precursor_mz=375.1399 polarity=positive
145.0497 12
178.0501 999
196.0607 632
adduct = [M+NH4]+
formula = C15H19NO9
fragments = 196.0607 C9H10NO4+, 178.0501 C9H8NO3+
class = Organic oxygen compounds > Organooxygen compounds > Carbohydrates and carbohydrate conjugates
smiles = COc1ccc2c(c1)OC(OC1OC(CO)C(O)C(O)C1O)C(=O)N2
name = (2S,3R,4S,5S,6R)-2-[[(2R)-3-hydroxy-7-methoxy-2H-1,4-benzoxazin-2-yl]oxy]-6-(hydroxymethyl)oxane-3,4,5-triol
instrument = Orbitrap ID-X
collision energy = NCE 20
